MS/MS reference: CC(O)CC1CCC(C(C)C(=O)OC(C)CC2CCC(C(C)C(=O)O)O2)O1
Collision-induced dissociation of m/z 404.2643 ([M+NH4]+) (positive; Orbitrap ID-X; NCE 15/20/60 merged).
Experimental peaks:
over 30%: 185.1176 [C10H17O3+]; 203.1282 [C10H19O4+]; 387.2385 [C20H35O7+]; 93.0696 [C7H9+]; 167.1070 [C10H15O2+]
5 to 30%: 111.0803 [C7H11O+]; 143.0705 [C7H11O3+]; 69.0332 [C4H5O+]; 125.0595 [C7H9O2+]; 369.2277 [C20H33O6+]; 67.0540 [C5H7+]; 83.0853 [C6H11+]; 69.0696 [C5H9+]; 97.0646 [C6H9O+]; 121.1011 [C9H13+]; 83.0489 [C5H7O+]; 55.0541 [C4H7+]; 71.0489 [C4H7O+]
up to 5%: 43.0178 [C2H3O+]; 81.0696 [C6H9+]
